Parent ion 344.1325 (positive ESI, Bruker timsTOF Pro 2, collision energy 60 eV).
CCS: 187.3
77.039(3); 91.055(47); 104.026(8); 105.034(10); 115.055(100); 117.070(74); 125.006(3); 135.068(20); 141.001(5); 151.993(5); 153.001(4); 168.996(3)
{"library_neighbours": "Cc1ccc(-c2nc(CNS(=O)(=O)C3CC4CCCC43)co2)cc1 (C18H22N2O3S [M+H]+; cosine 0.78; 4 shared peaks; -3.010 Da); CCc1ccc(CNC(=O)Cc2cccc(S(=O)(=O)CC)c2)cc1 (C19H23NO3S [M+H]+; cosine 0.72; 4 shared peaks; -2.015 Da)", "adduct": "[M+H]+", "formula": "C19H21NO3S", "diagnostic_ions": "105.034 = benzoyl; 91.055 = benzyl/tropylium; 77.039 = phenyl", "smiles": "CCS(=O)(=O)c1cccc(C(=O)N(C)C2Cc3ccccc3C2)c1"}
